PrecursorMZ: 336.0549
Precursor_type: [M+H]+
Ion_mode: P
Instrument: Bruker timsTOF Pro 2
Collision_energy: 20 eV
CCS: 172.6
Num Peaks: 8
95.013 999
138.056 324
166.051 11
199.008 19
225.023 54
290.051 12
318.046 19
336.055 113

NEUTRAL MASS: 335.0473
PRECURSOR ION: C15H12ClFN3O3+
FORMULA: C15H11ClFN3O3
RDBE: 11
SMILES: CC(NC(=O)c1ccoc1)c1nc(-c2cccc(Cl)c2F)no1
